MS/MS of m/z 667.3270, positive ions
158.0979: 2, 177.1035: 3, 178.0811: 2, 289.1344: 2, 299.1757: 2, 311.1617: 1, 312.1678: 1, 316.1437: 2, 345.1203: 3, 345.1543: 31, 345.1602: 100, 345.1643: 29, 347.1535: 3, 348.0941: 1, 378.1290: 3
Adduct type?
[2M+Na]+
Molecular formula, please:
C20H22N2O2
Functional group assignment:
amide; alcohol; benzene ring; indole
Identify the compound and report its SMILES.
Cn1cc(CCC(=O)NC(CO)c2ccccc2)c2ccccc21
Which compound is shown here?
N-(2-hydroxy-1-phenylethyl)-3-(1-methyl-1H-indol-3-yl)propanamide
Which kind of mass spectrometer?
Bruker timsTOF Pro 2
Collision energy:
60 eV
Collision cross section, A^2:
253.5
